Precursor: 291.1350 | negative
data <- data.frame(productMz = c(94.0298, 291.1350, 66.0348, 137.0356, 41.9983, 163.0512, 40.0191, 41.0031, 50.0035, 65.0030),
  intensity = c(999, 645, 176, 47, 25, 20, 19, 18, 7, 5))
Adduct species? [M-H]-. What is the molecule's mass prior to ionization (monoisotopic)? 292.1423. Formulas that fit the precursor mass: C15H20N2O4 (-0.1 ppm), C9H21N6O3P (+3.4 ppm), C10H20F4N2O3 (+4.4 ppm); 11 CHNOPSFCl formulas within 5 ppm. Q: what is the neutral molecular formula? C15H20N2O4. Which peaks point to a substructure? 41.9983 = cyanate. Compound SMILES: O=C(NC1CCOC2(CCOCC2)C1)c1cncc(O)c1. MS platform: Orbitrap ID-X, MSn scans merged into one pseudo-MS2. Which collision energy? stepped or merged NCE 20/40/45/60.
